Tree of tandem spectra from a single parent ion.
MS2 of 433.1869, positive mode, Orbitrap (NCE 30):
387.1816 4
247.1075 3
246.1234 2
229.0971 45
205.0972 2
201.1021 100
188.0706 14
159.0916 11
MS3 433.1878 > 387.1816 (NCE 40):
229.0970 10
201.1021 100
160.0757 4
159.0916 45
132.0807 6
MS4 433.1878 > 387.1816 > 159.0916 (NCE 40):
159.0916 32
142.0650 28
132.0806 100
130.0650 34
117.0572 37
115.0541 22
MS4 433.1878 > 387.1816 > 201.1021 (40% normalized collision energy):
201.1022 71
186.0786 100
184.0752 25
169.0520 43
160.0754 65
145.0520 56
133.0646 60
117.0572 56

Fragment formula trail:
C24H25N4O4+ -(CH2O2)-> C23H23N4O2+ -(C13H12N2O2)-> C10H11N2+
C24H25N4O4+ -(CH2O2)-> C23H23N4O2+ -(C11H10N2O)-> C12H13N2O+
{"adduct": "[M+H]+", "formula": "C24H24N4O4", "smiles": "c1(C)[nH]nc(-c2ccc(OC)cc2)c1CC(=O)NC(Cc1c[nH]c2ccccc12)C(=O)O", "name": "(2S)-3-(1H-Indol-3-YL)-2-((2-(3-(4-methoxyphenyl)-5-methyl-1H-pyrazol-4-YL)acetyl)amino)propanoic acid"}
